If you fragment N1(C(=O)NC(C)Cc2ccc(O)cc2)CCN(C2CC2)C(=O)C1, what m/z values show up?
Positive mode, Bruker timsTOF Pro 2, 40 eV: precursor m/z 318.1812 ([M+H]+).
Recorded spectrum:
107.0497 (100, C7H7O+), 139.0870 (20, C7H11N2O+), 113.1078 (16, C6H13N2+), 135.0809 (13, C9H11O+), 84.0814 (12, C5H10N+), 84.0687 (4, C4H8N2+), 77.0395 (3, C6H5+), 70.0659 (3, C4H8N+), 96.0814 (3, C6H10N+), 82.0655 (2, C5H8N+)
Collision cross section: 176.6
